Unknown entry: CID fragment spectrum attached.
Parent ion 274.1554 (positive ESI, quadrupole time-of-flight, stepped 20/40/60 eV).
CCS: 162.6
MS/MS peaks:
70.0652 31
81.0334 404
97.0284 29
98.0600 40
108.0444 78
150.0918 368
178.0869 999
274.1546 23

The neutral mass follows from [M+H]+ as 274.1554 - 1.0073 = 273.1481 Da.
Formula: C15H19N3O2, +1.5 ppm, RDBE 8 (one of 12 candidates at 10 ppm).
Assigned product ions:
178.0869 C10H12NO2+, loss of C5H8N2
150.0918 C9H12NO+, loss of C6H8N2O
108.0444 C6H6NO+, loss of C9H14N2O
98.0600 C5H8NO+, loss of C10H12N2O
81.0334 C5H5O+, loss of C10H15N3O
70.0652 C4H8N+, loss of C11H12N2O2; pyrrolinium (proline/pyrrolidine immonium)
Fragment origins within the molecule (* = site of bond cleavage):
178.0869 *Cc1ccc(C(=O)N2CCCC2)o1
98.0600 *C(=O)N1CCCC1
81.0334 *Cc1ccc(*)o1
70.0652 *N1CCCC1
Identified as Cc1cc(C)n(Cc2ccc(C(=O)N3CCCC3)o2)n1 (molecular formula C15H19N3O2).
